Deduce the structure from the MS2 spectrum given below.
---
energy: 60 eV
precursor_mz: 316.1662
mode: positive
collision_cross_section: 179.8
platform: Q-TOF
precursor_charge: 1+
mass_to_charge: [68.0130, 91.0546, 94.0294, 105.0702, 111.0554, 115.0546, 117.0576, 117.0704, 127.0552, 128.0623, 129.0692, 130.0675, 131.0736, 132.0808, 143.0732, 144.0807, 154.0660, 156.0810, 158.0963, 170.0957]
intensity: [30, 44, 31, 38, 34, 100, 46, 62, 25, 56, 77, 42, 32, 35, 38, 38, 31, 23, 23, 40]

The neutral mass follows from [M+H]+ as 316.1662 - 1.0073 = 315.1589 Da.
10 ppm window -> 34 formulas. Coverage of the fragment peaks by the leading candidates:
C17H21N3O3 +2.0 ppm, 95%
C10H18FN9O2 +6.9 ppm, 97%
C12H19F2N7O -9.5 ppm, 93%
Result: C17H21N3O3 (+2.0 ppm, RDBE 9). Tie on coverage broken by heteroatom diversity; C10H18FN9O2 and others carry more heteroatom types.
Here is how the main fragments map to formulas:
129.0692 C10H9+, loss of C7H13N3O3
128.0623 C10H8+, loss of C7H14N3O3
117.0704 C9H9+, loss of C8H13N3O3
117.0576 C8H7N+, loss of C9H15N2O3
115.0546 C9H7+, loss of C8H15N3O3
Assign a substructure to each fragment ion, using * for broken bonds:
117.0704 *CC(*)c1ccccc1C
115.0546 *CC(*)c1ccccc1C
Output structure COCc1nc(O)cc(N2CCOC(c3ccccc3C)C2)n1, formula C17H21N3O3.
